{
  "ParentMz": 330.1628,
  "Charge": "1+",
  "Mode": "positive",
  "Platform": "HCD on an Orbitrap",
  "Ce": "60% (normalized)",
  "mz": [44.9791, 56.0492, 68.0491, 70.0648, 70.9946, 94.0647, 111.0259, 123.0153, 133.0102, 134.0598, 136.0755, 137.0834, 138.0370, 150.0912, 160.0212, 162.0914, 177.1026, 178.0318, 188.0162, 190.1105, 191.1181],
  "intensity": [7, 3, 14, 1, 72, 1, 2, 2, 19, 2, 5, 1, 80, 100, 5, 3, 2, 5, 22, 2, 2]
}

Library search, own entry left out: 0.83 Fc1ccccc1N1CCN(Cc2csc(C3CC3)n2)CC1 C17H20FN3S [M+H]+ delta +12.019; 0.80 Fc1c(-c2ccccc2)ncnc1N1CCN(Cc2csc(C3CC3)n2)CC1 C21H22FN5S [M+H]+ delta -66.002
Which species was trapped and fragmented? [M+H]+
State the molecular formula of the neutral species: C18H23N3OS
Peak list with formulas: 160.0212 C9H6NS+; 150.0912 C9H12NO+; 138.0370 C7H8NS+; 136.0755 C8H10NO+; 68.0491 C4H6N+
Inferred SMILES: COc1cccc(N2CCN(Cc3csc(C4CC4)n3)CC2)c1
